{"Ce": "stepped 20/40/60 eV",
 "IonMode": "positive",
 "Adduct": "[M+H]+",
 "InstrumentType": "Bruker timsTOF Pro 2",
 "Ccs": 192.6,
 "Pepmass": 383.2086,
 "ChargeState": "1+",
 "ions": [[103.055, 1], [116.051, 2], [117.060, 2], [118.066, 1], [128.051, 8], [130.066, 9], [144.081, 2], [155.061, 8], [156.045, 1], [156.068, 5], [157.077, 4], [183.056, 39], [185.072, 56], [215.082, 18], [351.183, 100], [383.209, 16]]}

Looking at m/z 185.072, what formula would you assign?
C11H9N2O+
Q: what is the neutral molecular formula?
C21H26N4O3
Total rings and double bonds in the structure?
11
Structural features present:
amide, lactam, methoxy, benzene ring, piperidine, pyrazole
So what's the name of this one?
8-[5-(methoxymethyl)-1-phenyl-1H-pyrazole-4-carbonyl]-2-methyl-2,8-diazaspiro[4.5]decan-1-one
Elucidated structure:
COCc1c(C(=O)N2CCC3(CCN(C)C3=O)CC2)cnn1-c1ccccc1
